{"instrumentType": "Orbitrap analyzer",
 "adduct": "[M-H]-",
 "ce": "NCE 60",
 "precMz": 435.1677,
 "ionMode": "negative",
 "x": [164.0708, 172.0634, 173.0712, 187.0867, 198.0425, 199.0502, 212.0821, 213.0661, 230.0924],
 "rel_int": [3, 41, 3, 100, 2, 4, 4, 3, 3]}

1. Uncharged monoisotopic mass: 436.1747
2. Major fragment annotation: 212.0821 C12H10N3O-
3. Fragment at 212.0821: C12H10N3O-
4. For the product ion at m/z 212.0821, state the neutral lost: C11H13NO4
5. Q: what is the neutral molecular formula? C23H24N4O5
6. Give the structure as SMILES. CCOC(=O)c1cccc(NC(=O)Cn2c(=O)c(CCC(=O)NC)nc3ccccc32)c1
7. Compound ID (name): ETHYL 3-(2-{3-[2-(METHYLCARBAMOYL)ETHYL]-2-OXO-1,2-DIHYDROQUINOXALIN-1-YL}ACETAMIDO)BENZOATE
